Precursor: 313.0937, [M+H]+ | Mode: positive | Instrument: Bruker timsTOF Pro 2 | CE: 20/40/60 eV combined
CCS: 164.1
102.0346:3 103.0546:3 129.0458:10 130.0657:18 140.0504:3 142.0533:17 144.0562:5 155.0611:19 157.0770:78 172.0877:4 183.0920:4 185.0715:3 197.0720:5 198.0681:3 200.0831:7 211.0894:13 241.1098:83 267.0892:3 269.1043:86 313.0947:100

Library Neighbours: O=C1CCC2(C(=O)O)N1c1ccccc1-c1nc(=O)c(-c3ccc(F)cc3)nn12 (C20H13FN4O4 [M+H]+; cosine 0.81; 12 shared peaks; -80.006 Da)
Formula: C15H12N4O4
Smiles: Cc1nn2c(nc1=O)-c1ccccc1N1C(=O)CCC12C(=O)O
